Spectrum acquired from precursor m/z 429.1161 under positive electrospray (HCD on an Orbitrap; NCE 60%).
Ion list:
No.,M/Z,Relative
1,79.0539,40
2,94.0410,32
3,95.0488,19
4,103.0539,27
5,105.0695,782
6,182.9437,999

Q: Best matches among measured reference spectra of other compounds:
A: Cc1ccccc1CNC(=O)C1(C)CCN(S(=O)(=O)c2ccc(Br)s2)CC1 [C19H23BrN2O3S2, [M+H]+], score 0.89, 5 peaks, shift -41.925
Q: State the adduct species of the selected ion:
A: [M+H]+
Q: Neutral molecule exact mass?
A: 428.1099
Q: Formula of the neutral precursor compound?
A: C22H25BrN2O2
Q: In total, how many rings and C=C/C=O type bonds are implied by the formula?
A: 11
Q: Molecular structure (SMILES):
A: Cc1ccccc1CNC(=O)C1(C)CCCN(C(=O)c2ccccc2Br)C1
